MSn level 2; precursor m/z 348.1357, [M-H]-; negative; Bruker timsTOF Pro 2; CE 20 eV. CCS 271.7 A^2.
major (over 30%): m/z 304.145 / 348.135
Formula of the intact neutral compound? C20H19N3O3
Structure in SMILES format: Cc1cccc(-n2c(N3CCCC3)nc3cc(C(=O)O)ccc3c2=O)c1
Compound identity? 3-(3-methylphenyl)-4-oxo-2-(pyrrolidin-1-yl)-3,4-dihydroquinazoline-7-carboxylic acid
